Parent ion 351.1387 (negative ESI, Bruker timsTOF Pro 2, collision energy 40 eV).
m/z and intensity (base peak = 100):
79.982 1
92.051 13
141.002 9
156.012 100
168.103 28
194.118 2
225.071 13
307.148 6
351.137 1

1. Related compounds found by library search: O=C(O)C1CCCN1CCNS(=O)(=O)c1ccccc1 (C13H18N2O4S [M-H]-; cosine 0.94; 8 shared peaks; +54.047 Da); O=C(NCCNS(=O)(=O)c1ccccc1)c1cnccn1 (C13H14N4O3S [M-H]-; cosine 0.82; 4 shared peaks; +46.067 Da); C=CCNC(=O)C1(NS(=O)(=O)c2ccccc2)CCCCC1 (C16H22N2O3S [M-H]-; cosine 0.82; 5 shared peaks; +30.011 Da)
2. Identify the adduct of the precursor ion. [M-H]-
3. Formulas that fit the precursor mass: C17H24N2O4S (+0.8 ppm), C14H23ClF2N4O2 (-5.1 ppm), C19H22F2O4 (-7.5 ppm), C13H25F4O4P (+9.4 ppm); 67 CHNOPSFCl formulas within 10 ppm
4. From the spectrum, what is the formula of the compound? C17H24N2O4S
5. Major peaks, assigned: 225.071 C10H13N2O2S-, 168.103 C9H14NO2-, 156.012 C6H6NO2S-, 141.002 C6H5O2S-, 92.051 C6H6N-
6. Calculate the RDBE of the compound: 7
7. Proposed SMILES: O=C(O)C1CC2CCCCC2N1CCNS(=O)(=O)c1ccccc1
